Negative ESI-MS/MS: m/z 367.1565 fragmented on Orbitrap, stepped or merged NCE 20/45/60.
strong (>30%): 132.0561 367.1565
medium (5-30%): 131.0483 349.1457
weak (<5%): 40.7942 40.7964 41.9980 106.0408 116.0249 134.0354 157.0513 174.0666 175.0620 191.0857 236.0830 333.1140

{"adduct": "[M-H]-", "formula": "C23H20N4O", "fragments": "349.1457 C23H17N4-, 175.0620 C8H7N4O-, 157.0513 C8H5N4-, 132.0561 C7H6N3-, 131.0483 C7H5N3-", "diagnostic_ions": "41.9980 = cyanate", "groups": "amide, benzene ring, pyridine, imidazole", "smiles": "Cc1nc2nccc(C(=O)N3CCc4ccccc4C3c3ccccc3)c2[nH]1"}
